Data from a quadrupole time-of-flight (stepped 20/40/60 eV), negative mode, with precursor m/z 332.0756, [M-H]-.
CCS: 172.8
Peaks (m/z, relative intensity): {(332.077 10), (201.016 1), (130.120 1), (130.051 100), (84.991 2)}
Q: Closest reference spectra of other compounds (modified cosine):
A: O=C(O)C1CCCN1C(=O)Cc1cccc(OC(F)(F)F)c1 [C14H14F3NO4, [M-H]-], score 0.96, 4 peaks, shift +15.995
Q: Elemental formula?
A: C14H14F3NO5
Q: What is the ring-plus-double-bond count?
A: 7
Q: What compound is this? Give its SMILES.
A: O=C(O)C1CN(C(=O)Cc2ccc(OC(F)(F)F)cc2)CCO1
